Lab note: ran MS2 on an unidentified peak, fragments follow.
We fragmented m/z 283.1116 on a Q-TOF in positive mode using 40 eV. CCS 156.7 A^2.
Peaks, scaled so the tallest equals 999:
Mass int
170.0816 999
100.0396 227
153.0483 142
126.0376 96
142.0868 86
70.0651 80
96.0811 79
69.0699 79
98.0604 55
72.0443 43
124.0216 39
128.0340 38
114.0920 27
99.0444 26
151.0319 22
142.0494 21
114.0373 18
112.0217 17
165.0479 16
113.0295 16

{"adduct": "[M+H]+", "formula": "C13H18N2O3S", "smiles": "Cc1csc(C2CN(C3CC(C)OC3=O)CCO2)n1"}
